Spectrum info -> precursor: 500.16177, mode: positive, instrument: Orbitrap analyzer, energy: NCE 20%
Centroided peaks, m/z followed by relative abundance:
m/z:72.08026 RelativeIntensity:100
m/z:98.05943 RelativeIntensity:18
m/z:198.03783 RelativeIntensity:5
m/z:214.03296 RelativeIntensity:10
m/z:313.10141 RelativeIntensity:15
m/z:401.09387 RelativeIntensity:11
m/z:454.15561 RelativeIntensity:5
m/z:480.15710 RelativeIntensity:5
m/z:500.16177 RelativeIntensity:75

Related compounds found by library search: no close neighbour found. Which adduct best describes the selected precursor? [M+H]+. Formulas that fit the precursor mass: C15H30ClN9O4S2 (-1.2 ppm), C29H26FN3S2 (-1.5 ppm), C23H25F4N3O3S (-1.6 ppm), C23H23ClFN7O3 (+2.0 ppm), C14H24F6N7O4P (+2.7 ppm); 185 CHNOPSFCl formulas within 5 ppm. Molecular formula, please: C23H25F4N3O3S. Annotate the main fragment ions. 401.09387 C18H17F4N2O2S+; 313.10141 C14H18FN2O3S+; 214.03296 C9H9FNO2S+; 98.05943 C5H8NO+; 72.08026 C4H10N+. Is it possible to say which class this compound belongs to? Organic acids and derivatives > Carboxylic acids and derivatives > Amino acids, peptides, and analogues. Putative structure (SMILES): O=C(C(Cc1cccc(C(F)(F)F)c1)NS(=O)(=O)c1cc(F)c2c(c1)CCNC2)N1CCCC1. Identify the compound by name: PFI-2.
